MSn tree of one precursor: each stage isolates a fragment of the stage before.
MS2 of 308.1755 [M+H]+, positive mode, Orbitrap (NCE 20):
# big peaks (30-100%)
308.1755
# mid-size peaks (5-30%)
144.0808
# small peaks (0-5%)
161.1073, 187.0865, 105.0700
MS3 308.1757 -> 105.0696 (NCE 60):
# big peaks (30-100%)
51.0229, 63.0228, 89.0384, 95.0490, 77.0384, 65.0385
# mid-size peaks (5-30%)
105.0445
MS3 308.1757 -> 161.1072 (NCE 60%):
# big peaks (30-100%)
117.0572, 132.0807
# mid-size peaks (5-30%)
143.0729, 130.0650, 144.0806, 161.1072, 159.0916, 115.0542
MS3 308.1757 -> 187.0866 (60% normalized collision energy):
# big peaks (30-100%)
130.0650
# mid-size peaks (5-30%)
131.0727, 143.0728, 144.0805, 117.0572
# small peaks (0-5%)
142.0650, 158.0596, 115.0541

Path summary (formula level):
C19H22N3O+ -(C11H13N3O)-> C8H9+
C19H22N3O+ -(C9H9NO)-> C10H13N2+
C19H22N3O+ -(C8H11N)-> C11H11N2O+
formula: C19H21N3O
smiles: CC(NC(=O)N1CCC2Cc3ncccc3C21)c1ccccc1
